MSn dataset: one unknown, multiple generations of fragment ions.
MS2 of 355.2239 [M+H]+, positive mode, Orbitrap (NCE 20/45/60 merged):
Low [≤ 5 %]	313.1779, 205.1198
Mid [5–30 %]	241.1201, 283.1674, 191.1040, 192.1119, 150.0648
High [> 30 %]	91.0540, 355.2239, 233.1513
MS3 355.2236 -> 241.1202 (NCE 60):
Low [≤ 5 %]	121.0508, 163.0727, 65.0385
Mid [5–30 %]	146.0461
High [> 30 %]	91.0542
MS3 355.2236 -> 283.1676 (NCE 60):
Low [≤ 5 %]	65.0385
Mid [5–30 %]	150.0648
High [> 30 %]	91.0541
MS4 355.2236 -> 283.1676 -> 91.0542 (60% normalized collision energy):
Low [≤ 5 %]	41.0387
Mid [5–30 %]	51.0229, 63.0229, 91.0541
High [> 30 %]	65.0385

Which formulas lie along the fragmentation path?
C19H27N6O+ -(C7H14O)-> C12H13N6+
C19H27N6O+ -(C4H8O)-> C15H19N6+ -(C8H12N6)-> C7H7+
{"formula": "C19H26N6O", "smiles": "CCC(CO)Nc1nc(NCc2ccccc2)c2ncn(C(C)C)c2n1", "name": "roscovitine"}
